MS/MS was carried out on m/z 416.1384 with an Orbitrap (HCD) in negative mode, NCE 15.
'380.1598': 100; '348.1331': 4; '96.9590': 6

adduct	[M+Cl]-
formula	C21H23N3O4
precursor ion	C21H23ClN3O4-
fragments	380.1598 C21H22N3O4-
groups	ester, amide, methoxy, benzene ring, pyridine
smiles	COC(=O)C(Cc1ccccc1)NC(=O)c1cc(C(C)C)nc2onc(C)c12
name	EiM08-20111
